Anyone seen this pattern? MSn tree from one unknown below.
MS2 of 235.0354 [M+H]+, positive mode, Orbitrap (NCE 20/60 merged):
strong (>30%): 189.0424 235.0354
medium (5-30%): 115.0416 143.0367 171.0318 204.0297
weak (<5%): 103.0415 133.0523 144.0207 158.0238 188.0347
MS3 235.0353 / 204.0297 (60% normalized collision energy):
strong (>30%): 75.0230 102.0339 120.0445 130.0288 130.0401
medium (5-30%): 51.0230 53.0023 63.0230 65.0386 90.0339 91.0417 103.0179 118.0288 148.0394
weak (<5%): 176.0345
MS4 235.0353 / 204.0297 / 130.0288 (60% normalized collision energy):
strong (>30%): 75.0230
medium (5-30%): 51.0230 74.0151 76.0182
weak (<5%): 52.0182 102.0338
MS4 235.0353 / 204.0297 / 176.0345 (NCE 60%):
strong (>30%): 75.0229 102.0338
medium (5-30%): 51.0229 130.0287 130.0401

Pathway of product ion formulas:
C10H7N2O5+, minus HNO gives C10H6NO4+, minus CO gives C9H6NO3+
Q: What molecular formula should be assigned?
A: C10H6N2O5
Q: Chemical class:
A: Quinolines and derivatives / Quinoline carboxylic acids
Q: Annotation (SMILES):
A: c1ccc([N+](=O)[O-])c2[nH]cc(C(=O)O)c(=O)c12
